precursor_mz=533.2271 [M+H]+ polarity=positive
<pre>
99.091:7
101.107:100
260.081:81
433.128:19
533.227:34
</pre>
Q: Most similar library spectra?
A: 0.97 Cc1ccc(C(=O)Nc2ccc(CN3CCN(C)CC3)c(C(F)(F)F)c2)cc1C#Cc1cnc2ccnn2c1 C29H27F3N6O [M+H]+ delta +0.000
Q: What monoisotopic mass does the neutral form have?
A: 532.2198
Q: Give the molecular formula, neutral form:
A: C29H27F3N6O
Q: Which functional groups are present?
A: amide; tertiary amine; benzene ring; pyridine; piperazine; pyrazole; trifluoromethyl
Q: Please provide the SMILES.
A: Cc1ccc(C(=O)Nc2ccc(CN3CCN(C)CC3)c(C(F)(F)F)c2)cc1C#Cc1cnc2[nH]ncc2c1
Q: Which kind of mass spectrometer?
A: Orbitrap ID-X
Q: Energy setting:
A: 20% (normalized)
